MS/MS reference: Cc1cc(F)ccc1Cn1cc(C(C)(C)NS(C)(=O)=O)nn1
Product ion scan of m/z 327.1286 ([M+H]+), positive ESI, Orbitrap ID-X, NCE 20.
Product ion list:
123.060[100](C8H8F+) 177.107[3] 188.052[13] 188.071[8] 204.118[30] 232.125[4](C13H15FN3+) 234.088[3] 327.128[8](C14H20FN4O2S+)
